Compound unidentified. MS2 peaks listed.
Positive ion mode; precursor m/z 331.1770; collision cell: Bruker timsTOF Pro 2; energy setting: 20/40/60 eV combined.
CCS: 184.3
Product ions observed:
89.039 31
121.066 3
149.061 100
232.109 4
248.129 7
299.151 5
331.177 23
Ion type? [M+H]+. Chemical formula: C17H22N4O3. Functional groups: amide, methoxy, benzene ring, pyrrolidine. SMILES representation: C1C(OC)CC(c2nncn2C)N1C(=O)c1ccc(COC)cc1.
